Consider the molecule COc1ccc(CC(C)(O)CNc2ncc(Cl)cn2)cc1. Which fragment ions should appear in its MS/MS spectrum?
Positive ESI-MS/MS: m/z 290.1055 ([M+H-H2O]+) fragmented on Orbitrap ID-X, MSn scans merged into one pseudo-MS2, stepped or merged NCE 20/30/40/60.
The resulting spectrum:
121.0645=1.00
142.0165=0.74
78.0463=0.44
290.1053=0.25
131.0006=0.16
85.9791=0.14
91.0541=0.14
77.0385=0.13
